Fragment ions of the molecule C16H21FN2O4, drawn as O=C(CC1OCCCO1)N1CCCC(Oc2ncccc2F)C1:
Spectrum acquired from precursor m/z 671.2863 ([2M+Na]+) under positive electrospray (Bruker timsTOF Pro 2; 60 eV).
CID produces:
#Ion m/z  rel. int.
347.138  100.0
234.110  20.6
87.045  2.3
212.128  2.1
CCS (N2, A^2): 244.7
